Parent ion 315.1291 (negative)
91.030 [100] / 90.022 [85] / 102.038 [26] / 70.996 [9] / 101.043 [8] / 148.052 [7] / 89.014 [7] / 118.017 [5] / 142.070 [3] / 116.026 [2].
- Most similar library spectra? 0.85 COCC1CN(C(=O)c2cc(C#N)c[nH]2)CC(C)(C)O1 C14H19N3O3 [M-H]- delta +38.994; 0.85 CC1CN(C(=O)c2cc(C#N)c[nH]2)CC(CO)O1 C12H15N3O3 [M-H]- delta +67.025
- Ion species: [M-H]-
- Candidate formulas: C8H22ClFN8S (+1.0 ppm), C16H20N4OS (+1.9 ppm), C15H24O5S (+6.1 ppm); 43 CHNOPSFCl formulas within 10 ppm
- Which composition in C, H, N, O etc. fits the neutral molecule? C16H20N4OS
- Ion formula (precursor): C16H19N4OS-
- What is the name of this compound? 4-cyano-N-methyl-N-{1-[4-methyl-2-(propan-2-yl)-1,3-thiazol-5-yl]ethyl}-1H-pyrrole-2-carboxamide
- Inferred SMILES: Cc1nc(C(C)C)sc1C(C)N(C)C(=O)c1cc(C#N)c[nH]1
- MS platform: Bruker timsTOF Pro 2
- CE: 60 eV
- CCS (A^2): 182.2
